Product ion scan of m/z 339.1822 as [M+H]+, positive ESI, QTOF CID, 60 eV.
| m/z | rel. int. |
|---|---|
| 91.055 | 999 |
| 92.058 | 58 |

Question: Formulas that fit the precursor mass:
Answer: C13H28Cl2N6 (-1.0 ppm), C19H22N4O2 (+1.9 ppm), C14H22F4N4O (+5.8 ppm), C19H27FO2S (+9.9 ppm), C24H22N2 (-10.0 ppm); 39 CHNOPSFCl formulas within 10 ppm
Question: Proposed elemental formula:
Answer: C19H22N4O2
Question: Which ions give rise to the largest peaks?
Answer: 91.055 C7H7+
Question: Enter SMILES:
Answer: Cc1cc(C(=O)Nc2cc(C(C)(C)C)nn2Cc2ccccc2)on1
